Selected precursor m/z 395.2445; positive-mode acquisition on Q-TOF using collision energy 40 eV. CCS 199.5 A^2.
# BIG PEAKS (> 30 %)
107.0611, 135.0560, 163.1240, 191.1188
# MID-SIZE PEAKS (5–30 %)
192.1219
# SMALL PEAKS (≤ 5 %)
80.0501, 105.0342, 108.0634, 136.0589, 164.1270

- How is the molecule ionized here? [M+H]+
- Based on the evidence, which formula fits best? C23H30N4O2
- SMILES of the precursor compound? CC(C)Cn1ncc(C(=O)N2CCCN(C(=O)c3ccccc3)CC2)c1C1CC1
